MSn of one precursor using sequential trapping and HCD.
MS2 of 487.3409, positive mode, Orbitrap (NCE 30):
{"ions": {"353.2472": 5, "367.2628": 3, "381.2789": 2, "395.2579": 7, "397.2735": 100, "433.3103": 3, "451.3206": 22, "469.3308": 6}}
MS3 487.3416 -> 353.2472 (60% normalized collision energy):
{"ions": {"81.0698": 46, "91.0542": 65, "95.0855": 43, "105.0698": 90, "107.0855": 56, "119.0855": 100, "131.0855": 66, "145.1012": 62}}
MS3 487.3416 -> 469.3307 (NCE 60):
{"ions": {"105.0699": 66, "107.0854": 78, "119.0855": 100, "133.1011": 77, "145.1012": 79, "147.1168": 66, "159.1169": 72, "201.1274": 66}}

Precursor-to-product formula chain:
C30H47O5+ -(C6H14O3)-> C24H33O2+
C30H47O5+ -(H2O)-> C30H45O4+
Q: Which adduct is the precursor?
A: [M+H]+
Q: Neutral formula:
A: C30H46O5
Q: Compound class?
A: Lipids and lipid-like molecules > Prenol lipids > Triterpenoids
Q: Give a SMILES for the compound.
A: CC(CC(O)C(O)C(C)(C)O)C1=C2C=CC3C4(C)CCC(=O)C(C)(C)C4CCC3(C)C2(C)CC1=O
Q: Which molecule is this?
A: 11-Anhydro-16-oxoalisol A
